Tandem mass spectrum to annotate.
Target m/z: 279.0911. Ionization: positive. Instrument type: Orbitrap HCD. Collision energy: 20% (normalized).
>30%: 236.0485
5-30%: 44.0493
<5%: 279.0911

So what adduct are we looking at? [M+H]+. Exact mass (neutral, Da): 278.0837. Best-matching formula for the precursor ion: C12H15N4O2S+. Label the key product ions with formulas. 236.0485 C10H10N3O2S+; 44.0493 C2H6N+. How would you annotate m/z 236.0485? C10H10N3O2S+. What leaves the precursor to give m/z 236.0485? C2H5N. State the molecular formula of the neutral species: C12H14N4O2S. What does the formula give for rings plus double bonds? 8. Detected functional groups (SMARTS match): amide, tertiary amine, thiazole. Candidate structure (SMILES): Cc1cc(C(=O)Nc2nc3c(s2)CN(C)CC3)on1.
